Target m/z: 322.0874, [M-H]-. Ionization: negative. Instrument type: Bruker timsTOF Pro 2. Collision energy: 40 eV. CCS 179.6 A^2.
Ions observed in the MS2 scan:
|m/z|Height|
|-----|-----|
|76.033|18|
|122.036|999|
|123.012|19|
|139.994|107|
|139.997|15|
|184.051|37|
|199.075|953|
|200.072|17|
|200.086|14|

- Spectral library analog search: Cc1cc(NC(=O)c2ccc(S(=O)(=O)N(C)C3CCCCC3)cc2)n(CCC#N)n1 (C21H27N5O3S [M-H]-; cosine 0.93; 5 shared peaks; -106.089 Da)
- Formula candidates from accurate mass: C13H15FN5O2P (-0.2 ppm), C12H11F2N7O2 (+1.4 ppm), C14H17N3O4S (+2.2 ppm), C10H16F2N5O3P (-3.7 ppm); 65 CHNOPSFCl formulas within 10 ppm
- Molecular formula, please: C14H17N3O4S
- What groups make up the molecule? amide, sulfone, methoxy, benzene ring, pyrazole
- Putative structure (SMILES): COCCS(=O)(=O)c1ccc(C(=O)Nc2cc(C)n[nH]2)cc1
